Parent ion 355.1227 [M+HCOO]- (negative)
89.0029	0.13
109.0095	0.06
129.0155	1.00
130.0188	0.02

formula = C14H16F2N4O2
precursor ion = C15H17F2N4O4-
smiles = O=C(NCCOc1ccc(F)c(F)c1)NCCn1ccnc1
name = 1-[2-(3,4-difluorophenoxy)ethyl]-3-[2-(1H-imidazol-1-yl)ethyl]urea
instrument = Bruker timsTOF Pro 2
collision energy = 60 eV
ccs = 185.0
